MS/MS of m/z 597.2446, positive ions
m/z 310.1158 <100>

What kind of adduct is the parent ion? [2M+Na]+
Q: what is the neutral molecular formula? C15H17N3O3
Instrument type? Bruker timsTOF Pro 2
CE: 20 eV
Collision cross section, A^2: 234.7
